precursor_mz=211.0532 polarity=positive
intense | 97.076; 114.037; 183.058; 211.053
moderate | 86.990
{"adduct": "[M+H-H2O]+", "neutral_mass": "228.0569", "formula": "C9H12N2O3S", "smiles": "O=C(O)CC1SC(N2CCCC2)=NC1=O", "instrument": "Orbitrap ID-X", "collision_energy": "NCE 30%"}
